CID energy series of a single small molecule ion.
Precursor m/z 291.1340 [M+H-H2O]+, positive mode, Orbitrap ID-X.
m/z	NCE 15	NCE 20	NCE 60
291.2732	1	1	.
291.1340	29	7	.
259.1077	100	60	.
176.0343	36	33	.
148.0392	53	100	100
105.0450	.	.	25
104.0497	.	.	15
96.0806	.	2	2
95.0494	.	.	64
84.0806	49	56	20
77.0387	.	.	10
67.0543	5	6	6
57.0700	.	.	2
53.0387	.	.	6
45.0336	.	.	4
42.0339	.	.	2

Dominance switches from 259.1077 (C14H15N2O3+) to 148.0392 (C8H6NO2+) across the collision energy range.
What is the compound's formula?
C15H20N2O5
In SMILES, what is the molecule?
COCCC(C)(O)CNC(=O)Cn1c(=O)oc2ccccc21
